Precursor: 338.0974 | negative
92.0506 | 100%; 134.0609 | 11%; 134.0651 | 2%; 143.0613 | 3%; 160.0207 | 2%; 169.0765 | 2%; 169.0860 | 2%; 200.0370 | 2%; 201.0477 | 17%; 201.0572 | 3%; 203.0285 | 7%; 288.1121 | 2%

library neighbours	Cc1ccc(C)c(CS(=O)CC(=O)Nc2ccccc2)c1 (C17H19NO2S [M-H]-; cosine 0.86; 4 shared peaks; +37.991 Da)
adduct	[M-H]-
formula	C18H17N3O2S
fragments	201.0477 C11H9N2S-, 134.0609 C8H8NO-, 92.0506 C6H6N-
smiles	O=C(CS(=O)Cc1ccc(-n2cccn2)cc1)Nc1ccccc1
instrument	Bruker timsTOF Pro 2
collision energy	40 eV
ccs	184.8
